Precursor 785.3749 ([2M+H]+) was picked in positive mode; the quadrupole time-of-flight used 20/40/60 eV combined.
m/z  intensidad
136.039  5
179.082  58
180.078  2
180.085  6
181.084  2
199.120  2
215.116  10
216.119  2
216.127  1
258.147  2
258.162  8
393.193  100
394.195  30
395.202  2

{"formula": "C22H24N4O3", "smiles": "c1(=O)cc(C)[nH]cc1C(=O)N1CCOCC1c1c(C)nn(-c2ccccc2)c1C"}
